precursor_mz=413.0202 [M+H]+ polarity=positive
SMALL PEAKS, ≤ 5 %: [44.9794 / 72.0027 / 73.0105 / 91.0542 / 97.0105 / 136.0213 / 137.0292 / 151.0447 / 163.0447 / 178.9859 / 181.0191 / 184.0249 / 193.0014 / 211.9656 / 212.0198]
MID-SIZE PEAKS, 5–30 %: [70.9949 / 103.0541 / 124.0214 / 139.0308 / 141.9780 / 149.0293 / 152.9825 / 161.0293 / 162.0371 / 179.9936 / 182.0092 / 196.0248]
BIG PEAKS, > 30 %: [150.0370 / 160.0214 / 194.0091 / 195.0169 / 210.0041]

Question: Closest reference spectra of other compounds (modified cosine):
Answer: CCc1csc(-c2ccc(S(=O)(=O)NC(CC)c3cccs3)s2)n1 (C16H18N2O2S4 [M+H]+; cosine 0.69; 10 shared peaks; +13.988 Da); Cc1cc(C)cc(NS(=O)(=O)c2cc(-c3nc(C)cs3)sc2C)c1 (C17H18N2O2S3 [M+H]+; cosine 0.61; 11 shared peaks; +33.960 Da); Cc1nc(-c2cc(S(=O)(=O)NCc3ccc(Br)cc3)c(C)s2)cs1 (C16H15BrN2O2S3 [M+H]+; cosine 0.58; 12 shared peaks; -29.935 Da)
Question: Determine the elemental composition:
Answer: C17H17ClN2O2S3
Question: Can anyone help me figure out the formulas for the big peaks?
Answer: 195.0169 C9H9NS2+; 194.0091 C9H8NS2+; 182.0092 C8H8NS2+; 179.9936 C8H6NS2+; 139.0308 C8H8Cl+
Question: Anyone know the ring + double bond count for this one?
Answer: 10
Question: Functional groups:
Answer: sulfonamide, benzene ring, thiophene, thiazole, aryl chloride
Question: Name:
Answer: N-[2-(4-chlorophenyl)ethyl]-2-methyl-5-(4-methyl-1,3-thiazol-2-yl)thiophene-3-sulfonamide
Question: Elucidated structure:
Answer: Cc1csc(-c2cc(S(=O)(=O)NCCc3ccc(Cl)cc3)c(C)s2)n1
Question: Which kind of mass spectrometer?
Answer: Orbitrap ID-X
Question: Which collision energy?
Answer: 60% (normalized)
